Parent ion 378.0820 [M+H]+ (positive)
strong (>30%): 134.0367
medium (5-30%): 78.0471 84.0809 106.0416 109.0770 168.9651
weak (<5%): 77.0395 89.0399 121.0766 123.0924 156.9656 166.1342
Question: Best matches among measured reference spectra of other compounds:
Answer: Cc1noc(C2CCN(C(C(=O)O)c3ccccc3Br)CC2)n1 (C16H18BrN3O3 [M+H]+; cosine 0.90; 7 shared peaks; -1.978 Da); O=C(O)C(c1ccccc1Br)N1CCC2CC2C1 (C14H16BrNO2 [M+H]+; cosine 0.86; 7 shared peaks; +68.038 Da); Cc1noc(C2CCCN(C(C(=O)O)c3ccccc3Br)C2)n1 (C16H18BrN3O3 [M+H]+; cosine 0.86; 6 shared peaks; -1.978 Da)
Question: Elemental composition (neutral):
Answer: C17H20BrN3O2
Question: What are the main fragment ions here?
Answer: 168.9651 C7H6Br+; 109.0770 C6H9N2+; 78.0471 C6H6+
Question: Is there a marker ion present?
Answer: 84.0809 = tetrahydropyridinium (piperidine type); 77.0395 = phenyl
Question: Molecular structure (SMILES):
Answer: Cn1nccc1C1CCN(C(C(=O)O)c2ccccc2Br)CC1
Question: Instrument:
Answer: Bruker timsTOF Pro 2
Question: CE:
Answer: 60 eV
Question: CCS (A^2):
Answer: 181.7
